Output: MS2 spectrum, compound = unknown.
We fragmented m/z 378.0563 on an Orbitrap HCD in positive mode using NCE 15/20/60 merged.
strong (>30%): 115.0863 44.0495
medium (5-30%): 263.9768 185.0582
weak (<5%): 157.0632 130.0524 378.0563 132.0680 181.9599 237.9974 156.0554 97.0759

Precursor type [M+H]+; M(neutral) = 378.0563 - 1.0073 = 377.0490 Da.
Allowing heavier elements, C15H16BrN5O2 fits at +0.8 ppm (RDBE 10).
Going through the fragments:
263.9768 C10H7BrN3O+, loss of C5H10N2O
185.0582 C10H7N3O+, loss of C5H10BrN2O
115.0863 C5H11N2O+, loss of C10H6BrN3O
44.0495 C2H6N+, loss of C13H11BrN4O2
Rough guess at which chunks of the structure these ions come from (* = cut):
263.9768 *C(=O)Nc1cnn(-c2ccccc2Br)c1
185.0582 *C(=O)Nc1cnn(-c2ccccc2*)c1
115.0863 *NC1CCN(C)C1=O
Final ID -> CN1CCC(NC(=O)Nc2cnn(-c3ccccc3Br)c2)C1=O | C15H16BrN5O2
Chiral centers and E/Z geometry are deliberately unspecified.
